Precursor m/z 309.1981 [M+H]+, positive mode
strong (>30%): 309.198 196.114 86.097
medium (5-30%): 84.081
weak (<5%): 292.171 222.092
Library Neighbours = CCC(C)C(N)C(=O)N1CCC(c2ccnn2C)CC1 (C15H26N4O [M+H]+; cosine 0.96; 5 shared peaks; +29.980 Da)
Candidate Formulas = C18H29O2P (+1.0 ppm), C17H25FN2O2 (+2.7 ppm), C12H26ClFN6 (+5.4 ppm), C12H23F3N6 (-9.1 ppm); 16 CHNOPSFCl formulas within 10 ppm
Formula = C17H25FN2O2
Fragments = 196.114 C11H15FNO+; 86.097 C5H12N+; 84.081 C5H10N+
Diagnostic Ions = 86.097 = leucine/isoleucine immonium; 84.081 = tetrahydropyridinium (piperidine type)
Smiles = CC(C)CC(N)C(=O)N1CCC(Oc2ccc(F)cc2)CC1
Instrument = Bruker timsTOF Pro 2
Collision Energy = stepped 20/40/60 eV
Ccs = 180.3
